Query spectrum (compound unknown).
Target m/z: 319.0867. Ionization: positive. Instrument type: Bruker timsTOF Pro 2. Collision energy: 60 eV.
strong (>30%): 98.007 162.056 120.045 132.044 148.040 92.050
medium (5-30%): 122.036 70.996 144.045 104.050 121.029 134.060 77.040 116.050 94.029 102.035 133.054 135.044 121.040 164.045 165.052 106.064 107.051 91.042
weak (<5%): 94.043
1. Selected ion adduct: [M+H]+
2. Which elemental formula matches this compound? C14H14N4O3S
3. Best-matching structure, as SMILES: c1(OC)c(OC)cccc1-c1nnc(NCc2cscn2)o1
4. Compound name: 5-(2,3-dimethoxyphenyl)-N-[(1,3-thiazol-4-yl)methyl]-1,3,4-oxadiazol-2-amine
